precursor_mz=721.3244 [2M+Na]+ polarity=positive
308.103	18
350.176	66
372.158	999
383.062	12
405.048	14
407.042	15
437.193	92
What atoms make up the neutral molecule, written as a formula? C22H23NO3. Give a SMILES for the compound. Cc1ccccc1C1CC(N(C(=O)c2ccc(C(=O)O)cc2)C2CC2)C1. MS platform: Bruker timsTOF Pro 2. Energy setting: 20 eV. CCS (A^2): 259.6.
